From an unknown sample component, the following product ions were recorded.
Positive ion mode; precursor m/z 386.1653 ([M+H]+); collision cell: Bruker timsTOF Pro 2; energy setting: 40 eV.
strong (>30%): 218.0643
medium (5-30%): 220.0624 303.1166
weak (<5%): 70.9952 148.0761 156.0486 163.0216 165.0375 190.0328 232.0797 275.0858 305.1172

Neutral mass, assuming [M+H]+: 386.1653 - 1.0073 = 385.1580 Da.
Formula: C19H23N5O2S, +2.0 ppm, RDBE 11 (one of 88 candidates at 10 ppm).
Can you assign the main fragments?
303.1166 C16H19N2O2S+, loss of C3H5N3
275.0858 C14H15N2O2S+, loss of C5H9N3
218.0643 C12H12NOS+, loss of C7H12N4O
Possible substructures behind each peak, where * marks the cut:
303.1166 *C1COCCN1Cc1csc(-c2ccc(OCC)cc2)n1
218.0643 *Cc1csc(-c2ccc(OCC)cc2)n1
Final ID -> CCOc1ccc(-c2nc(CN3CCOCC3c3ncnn3C)cs2)cc1 | C19H23N5O2S
